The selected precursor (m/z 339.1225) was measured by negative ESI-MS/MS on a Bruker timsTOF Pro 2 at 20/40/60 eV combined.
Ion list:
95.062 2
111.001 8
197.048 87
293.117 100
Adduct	[M+HCOO]-
Formula	C14H19ClN4O
Smiles	O=C(NCCN=C(N)NCC1CC1)c1ccc(Cl)cc1
Name	N-[2-({amino[(cyclopropylmethyl)amino]methylidene}amino)ethyl]-4-chlorobenzamide
